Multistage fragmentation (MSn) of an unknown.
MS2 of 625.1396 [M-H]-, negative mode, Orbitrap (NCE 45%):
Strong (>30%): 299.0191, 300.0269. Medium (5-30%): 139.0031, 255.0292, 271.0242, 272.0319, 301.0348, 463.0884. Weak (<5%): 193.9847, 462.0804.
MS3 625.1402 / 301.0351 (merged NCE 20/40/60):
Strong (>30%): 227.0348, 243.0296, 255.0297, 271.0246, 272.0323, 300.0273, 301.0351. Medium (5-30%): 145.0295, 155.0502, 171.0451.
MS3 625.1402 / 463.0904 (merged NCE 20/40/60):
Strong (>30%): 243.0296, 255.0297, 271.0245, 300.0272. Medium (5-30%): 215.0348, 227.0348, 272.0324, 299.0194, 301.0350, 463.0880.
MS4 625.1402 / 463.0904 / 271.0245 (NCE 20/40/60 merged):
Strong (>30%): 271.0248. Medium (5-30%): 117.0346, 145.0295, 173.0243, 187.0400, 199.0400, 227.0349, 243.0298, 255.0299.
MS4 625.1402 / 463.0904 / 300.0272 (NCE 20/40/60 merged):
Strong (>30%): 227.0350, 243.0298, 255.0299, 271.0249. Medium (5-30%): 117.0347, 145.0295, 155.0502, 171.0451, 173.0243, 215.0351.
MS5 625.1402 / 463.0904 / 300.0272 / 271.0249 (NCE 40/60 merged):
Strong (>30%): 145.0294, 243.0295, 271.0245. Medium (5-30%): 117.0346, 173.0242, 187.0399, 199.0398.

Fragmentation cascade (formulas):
C27H29O17-, minus C12H20O10 gives C15H9O7-
C27H29O17-, minus C6H10O5 gives C21H19O12-, minus C7H12O6 gives C14H7O6-
C27H29O17-, minus C6H10O5 gives C21H19O12-, minus C6H11O5 gives C15H8O7-, minus CHO gives C14H7O6-
Q: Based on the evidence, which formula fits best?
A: C27H30O17
Q: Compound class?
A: Phenylpropanoids and polyketides / Flavonoids
Q: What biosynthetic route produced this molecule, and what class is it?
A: Shikimates and Phenylpropanoids > Flavonoids
Q: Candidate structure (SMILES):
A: O=c1c(OC2OC(CO)C(O)C(O)C2O)c(-c2ccc(O)cc2)oc2c(OC3OC(CO)C(O)C(O)C3O)c(O)cc(O)c12
Q: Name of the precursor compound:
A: Linocinamarin
Q: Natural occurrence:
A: Rhodiola rosea
